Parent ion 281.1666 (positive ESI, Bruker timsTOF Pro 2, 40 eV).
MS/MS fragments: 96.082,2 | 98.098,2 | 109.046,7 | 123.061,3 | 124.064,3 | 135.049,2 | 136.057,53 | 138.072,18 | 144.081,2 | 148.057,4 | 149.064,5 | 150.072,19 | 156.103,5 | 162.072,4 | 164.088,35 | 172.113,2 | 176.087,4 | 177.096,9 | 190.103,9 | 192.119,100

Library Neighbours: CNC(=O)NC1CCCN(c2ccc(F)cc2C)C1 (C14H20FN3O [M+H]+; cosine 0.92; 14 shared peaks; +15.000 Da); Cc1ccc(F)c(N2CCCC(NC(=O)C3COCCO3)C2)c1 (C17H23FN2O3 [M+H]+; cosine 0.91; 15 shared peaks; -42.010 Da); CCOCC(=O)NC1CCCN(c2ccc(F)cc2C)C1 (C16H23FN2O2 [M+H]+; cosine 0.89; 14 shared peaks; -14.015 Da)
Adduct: [M+H]+
Neutral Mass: 280.1587
Formula: C15H21FN2O2
Diagnostic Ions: 109.046 = fluorobenzyl
Smiles: COCC(=O)NC1CCCN(c2cc(C)ccc2F)C1
